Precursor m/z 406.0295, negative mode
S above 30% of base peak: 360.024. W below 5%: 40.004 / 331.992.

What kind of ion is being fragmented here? [M+HCOO]-. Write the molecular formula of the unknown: C17H16BrNO3. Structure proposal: O=C(NCC1(O)CCOc2ccccc21)c1cccc(Br)c1. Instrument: Orbitrap ID-X. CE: NCE 20%.
